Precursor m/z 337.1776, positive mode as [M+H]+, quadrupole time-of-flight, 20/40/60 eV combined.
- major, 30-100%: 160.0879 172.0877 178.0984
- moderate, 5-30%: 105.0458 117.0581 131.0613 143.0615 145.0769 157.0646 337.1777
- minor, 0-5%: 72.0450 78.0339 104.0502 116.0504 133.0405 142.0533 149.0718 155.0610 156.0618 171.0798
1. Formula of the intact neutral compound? C18H20N6O
2. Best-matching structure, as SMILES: N(Cc1cn(C)nc1-c1cccnc1)c1cc(C(=O)N(C)C)ccn1
